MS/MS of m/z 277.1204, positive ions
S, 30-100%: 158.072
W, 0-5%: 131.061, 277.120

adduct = [M+H]+
candidate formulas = C12H13FN6O (-1.3 ppm), C15H12N6 (+2.8 ppm), C11H17FN2O5 (+3.5 ppm), C14H16N2O4 (+7.7 ppm), C6H15F3N6O3 (-9.6 ppm); 25 CHNOPSFCl formulas within 10 ppm
formula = C15H12N6
fragments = 158.072 C9H8N3+
smiles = c1ccnc(NCc2cccnc2-n2cccn2)c1C#N
instrument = Bruker timsTOF Pro 2
collision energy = 20 eV
ccs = 160.7
